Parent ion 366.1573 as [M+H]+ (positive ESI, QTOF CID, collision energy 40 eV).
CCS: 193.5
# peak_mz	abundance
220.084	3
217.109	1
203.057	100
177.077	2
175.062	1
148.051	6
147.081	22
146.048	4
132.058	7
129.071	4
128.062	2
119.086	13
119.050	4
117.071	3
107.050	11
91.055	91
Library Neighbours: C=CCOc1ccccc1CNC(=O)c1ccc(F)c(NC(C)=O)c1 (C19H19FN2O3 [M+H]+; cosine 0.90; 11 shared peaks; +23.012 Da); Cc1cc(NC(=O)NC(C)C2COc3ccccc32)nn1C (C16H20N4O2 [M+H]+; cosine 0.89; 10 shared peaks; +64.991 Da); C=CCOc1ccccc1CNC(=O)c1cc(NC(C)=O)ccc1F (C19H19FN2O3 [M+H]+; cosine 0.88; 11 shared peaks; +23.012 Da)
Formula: C19H19N5O3
Fragments: 203.057 C9H7N4O2+, 147.081 C10H11O+, 119.086 C9H11+, 107.050 C7H7O+, 91.055 C7H7+
Name: 5-methyl-1-(6-oxo-1,6-dihydropyridazin-3-yl)-N-{[2-(prop-2-en-1-yloxy)phenyl]methyl}-1H-pyrazole-4-carboxamide
Smiles: C=CCOc1ccccc1CNC(=O)c1cnn(-c2ccc(=O)[nH]n2)c1C
